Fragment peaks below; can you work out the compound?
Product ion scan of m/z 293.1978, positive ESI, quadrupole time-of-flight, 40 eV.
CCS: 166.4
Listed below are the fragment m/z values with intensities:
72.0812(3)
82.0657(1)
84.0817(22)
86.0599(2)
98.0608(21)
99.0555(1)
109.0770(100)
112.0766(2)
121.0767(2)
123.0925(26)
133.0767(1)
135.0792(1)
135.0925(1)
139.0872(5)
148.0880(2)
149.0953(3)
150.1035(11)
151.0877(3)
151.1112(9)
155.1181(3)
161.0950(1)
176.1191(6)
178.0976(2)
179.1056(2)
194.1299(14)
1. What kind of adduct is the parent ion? [M+H]+
2. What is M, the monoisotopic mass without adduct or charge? 292.1899
3. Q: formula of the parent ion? C15H25N4O2+
4. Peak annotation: 194.1299 C10H16N3O+, 123.0925 C7H11N2+, 109.0770 C6H9N2+, 98.0608 C5H8NO+, 84.0817 C5H10N+
5. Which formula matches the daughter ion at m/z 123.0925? C7H11N2+
6. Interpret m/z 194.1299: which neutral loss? C5H9NO
7. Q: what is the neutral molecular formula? C15H24N4O2
8. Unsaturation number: 6
9. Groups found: amide, tertiary amine, morpholine, pyrazole
10. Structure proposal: Cc1n[nH]c(C)c1C1COCCN1CC(=O)N(C)C1CC1
